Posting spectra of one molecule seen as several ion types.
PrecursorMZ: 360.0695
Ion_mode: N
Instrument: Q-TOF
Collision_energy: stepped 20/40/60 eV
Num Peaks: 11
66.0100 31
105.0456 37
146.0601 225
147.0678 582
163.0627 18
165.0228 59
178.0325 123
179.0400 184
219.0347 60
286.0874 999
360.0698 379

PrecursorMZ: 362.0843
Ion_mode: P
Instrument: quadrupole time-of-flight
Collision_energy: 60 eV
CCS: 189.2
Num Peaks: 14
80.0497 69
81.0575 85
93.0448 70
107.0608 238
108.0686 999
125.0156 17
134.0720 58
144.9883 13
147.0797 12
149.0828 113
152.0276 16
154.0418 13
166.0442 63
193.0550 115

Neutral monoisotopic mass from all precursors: 361.0768 from 360.0695 as [M-H]-; 361.0770 from 362.0843 as [M+H]+.
Q: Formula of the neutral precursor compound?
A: C16H16ClN5OS
Q: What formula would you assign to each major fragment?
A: from the [M+H]+ precursor, 193.0550 C8H9N4S+; 149.0828 C7H9N4+
Q: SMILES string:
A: n1nc2nc(C)cc(C)n2c1SCC(=O)Nc1ccc(C)c(Cl)c1
